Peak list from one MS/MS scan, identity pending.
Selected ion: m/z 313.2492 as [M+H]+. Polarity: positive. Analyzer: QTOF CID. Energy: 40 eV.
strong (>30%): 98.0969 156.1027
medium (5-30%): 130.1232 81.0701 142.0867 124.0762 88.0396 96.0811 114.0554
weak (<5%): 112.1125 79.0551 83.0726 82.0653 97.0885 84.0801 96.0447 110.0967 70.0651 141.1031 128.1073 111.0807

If [M+H]+ is correct, the neutral compound is 313.2492 - 1.0073 = 312.2419 Da.
Mass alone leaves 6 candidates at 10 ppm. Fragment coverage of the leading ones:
C17H32N2O3 +2.0 ppm, 94%
C15H29FN6 -5.9 ppm, 53%
C10H29FN8O2 +7.0 ppm, 12%
C12H30F2N6O -9.6 ppm, 12%
Assigning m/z 156.1027 as C8H14NO2+ works for C17H32N2O3; the same peak has no subformula in C15H29FN6.
On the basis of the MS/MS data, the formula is C17H32N2O3 (+2.0 ppm; 3 rings and double bonds).
Fragment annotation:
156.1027 C8H14NO2+, loss of C9H19NO
142.0867 C7H12NO2+, loss of C10H21NO
130.1232 C7H16NO+, loss of C10H17NO2
124.0762 C7H10NO+, loss of C10H23NO2
114.0554 C5H8NO2+, loss of C12H25NO
112.1125 C7H14N+, loss of C10H19NO3
98.0969 C6H12N+, loss of C11H21NO3
96.0811 C6H10N+, loss of C11H23NO3
81.0701 C6H9+, loss of C11H24N2O3
Assigned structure C1(OC)CN(C(=O)NC2CCC(OC(C)C)CC2)CCC1C; molecular formula C17H32N2O3.
